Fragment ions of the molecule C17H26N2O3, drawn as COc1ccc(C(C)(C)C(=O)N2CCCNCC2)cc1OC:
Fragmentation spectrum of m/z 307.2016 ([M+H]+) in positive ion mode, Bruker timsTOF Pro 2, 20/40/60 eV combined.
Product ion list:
                   #            ProductMz    RelativeIntensity
                   1              307.202                   19
                   2              179.107                  100
                   3              164.084                    5
                   4              151.077                   13
                   5              149.061                    4
                   6              148.089                    3
                   7              147.081                    4
                   8              139.076                    5
                   9              138.068                    3
                  10              124.053                    6
                  11              121.066                    4
                  12              107.050                    3
